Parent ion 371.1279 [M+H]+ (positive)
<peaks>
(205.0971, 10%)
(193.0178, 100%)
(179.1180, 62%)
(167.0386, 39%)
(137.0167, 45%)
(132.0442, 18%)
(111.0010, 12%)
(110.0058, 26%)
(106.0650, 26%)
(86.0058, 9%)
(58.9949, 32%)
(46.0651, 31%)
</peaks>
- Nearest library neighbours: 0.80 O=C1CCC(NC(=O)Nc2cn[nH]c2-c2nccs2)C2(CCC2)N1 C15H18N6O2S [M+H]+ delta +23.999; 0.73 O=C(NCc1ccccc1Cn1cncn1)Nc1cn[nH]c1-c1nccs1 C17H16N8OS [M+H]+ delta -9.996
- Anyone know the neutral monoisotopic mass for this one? 370.1212
- Candidate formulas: C16H19F5O4 (+0.7 ppm), C17H18N6O2S (-1.5 ppm), C10H23F4N4O2PS (-2.5 ppm), C18H19N4O3P (+3.1 ppm), C16H23Cl2F3N2 (+4.3 ppm); 62 CHNOPSFCl formulas within 5 ppm
- Provide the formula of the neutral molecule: C17H18N6O2S
- Major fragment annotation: 193.0178 C7H5N4OS+, 179.1180 C10H15N2O+, 167.0386 C6H7N4S+
- SMILES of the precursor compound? CN(C)C(=O)Cc1ccccc1NC(=O)Nc1cn[nH]c1-c1nccs1
- Instrument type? Orbitrap ID-X, MSn scans merged into one pseudo-MS2
- Which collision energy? merged NCE 15/20/30/40/60
